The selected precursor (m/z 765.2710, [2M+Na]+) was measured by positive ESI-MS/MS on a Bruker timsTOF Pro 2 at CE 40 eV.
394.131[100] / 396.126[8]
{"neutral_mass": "371.1416", "formula": "C18H21N5O2S"}
